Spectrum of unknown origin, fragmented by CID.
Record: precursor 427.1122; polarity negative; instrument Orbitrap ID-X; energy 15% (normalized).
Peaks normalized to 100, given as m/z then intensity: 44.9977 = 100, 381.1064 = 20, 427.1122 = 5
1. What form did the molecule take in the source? [M+HCOO]-
2. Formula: C16H22N4O3S2
3. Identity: 1-[(1-ETHYL-1H-IMIDAZOL-4-YL)SULFONYL]-N-[(THIOPHEN-2-YL)METHYL]PIPERIDINE-4-CARBOXAMIDE
4. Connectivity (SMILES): CCn1cnc(S(=O)(=O)N2CCC(C(=O)NCc3cccs3)CC2)c1
